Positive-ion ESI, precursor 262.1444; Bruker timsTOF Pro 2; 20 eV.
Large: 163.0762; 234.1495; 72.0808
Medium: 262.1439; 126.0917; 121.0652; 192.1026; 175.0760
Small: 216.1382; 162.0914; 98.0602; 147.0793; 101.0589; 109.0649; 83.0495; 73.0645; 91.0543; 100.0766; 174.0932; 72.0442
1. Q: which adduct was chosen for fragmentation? [M+H-NH3]+
2. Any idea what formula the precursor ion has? C15H20NO3+
3. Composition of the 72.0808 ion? C4H10N+
4. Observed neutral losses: CO (carbon monoxide) to 234.1495
5. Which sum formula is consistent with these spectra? C15H22N2O3
6. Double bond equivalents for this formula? 6
7. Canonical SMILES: Cc1cccc(OCCC(=O)NCC(C)(C)C(N)=O)c1
